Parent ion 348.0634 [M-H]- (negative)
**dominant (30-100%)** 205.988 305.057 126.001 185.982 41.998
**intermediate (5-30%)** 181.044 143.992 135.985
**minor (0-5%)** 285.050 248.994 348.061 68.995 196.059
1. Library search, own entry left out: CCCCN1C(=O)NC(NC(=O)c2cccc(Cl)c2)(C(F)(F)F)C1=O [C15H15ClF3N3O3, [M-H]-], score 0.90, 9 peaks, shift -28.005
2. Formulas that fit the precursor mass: C13H14F3N3O3S (-0.3 ppm), C9H21FN3O4PS2 (+3.3 ppm), C15H15ClF3NO3 (+4.1 ppm), C10H15N5O7S (+4.2 ppm), C12H13F2N3O7 (-4.2 ppm); 50 CHNOPSFCl formulas within 5 ppm
3. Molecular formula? C13H14F3N3O3S
4. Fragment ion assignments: 305.057 C12H12F3N2O2S-; 285.050 C12H11F2N2O2S-; 41.998 CNO-
5. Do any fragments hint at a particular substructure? 41.998 = cyanate
6. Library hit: N-[1-(2-methylpropyl)-2,5-dioxo-4-(trifluoromethyl)imidazolidin-4-yl]thiophene-2-carboxamide
7. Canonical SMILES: c1ccc(C(=O)NC2(C(F)(F)F)NC(=O)N(CC(C)C)C2=O)s1
8. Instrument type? Orbitrap ID-X
9. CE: NCE 30
